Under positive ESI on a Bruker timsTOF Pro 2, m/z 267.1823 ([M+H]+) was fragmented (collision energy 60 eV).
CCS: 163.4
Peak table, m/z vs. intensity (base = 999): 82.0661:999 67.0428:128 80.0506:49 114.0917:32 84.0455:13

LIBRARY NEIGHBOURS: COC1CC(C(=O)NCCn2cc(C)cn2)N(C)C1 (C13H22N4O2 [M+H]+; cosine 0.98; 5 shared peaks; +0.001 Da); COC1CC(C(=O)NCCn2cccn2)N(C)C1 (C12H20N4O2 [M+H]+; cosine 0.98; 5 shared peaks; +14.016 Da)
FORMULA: C13H22N4O2
PRECURSOR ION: C13H23N4O2+
SMILES: CCc1nn(C)cc1NC(=O)C1CC(OC)CN1C
